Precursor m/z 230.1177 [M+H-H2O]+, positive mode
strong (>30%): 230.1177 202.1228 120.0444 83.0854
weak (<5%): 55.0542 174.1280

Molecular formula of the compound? C14H17NO3. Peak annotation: 202.1228 C13H16NO+, 120.0444 C7H6NO+, 83.0854 C6H11+. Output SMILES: O=C(O)C1CCCCC1C(=O)Nc1ccccc1. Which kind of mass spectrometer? Orbitrap ID-X. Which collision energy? NCE 20%.
